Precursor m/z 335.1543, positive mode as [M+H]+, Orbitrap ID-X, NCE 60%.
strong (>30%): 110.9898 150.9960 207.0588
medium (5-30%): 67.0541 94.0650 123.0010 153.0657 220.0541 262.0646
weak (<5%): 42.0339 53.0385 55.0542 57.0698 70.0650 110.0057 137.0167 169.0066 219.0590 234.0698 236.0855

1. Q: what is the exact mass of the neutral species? 334.1463
2. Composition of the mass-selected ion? C16H23N4O2S+
3. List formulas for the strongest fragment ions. 262.0646 C12H12N3O2S+; 220.0541 C10H10N3OS+; 207.0588 C10H11N2OS+; 150.9960 C6H3N2OS+; 137.0167 C6H5N2S+; 123.0010 C5H3N2S+; 94.0650 C6H8N+; 67.0541 C5H7+
4. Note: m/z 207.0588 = C10H11N2OS+
5. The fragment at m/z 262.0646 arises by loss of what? C4H11N
6. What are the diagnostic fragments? 57.0698 = butyl cation
7. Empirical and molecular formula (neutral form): C16H22N4O2S
8. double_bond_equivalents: 8
9. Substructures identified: urea; piperidine; thiophene
10. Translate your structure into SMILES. c1(-c2ccsc2)nnc(C2CCCN(C(=O)NC(C)(C)C)C2)o1
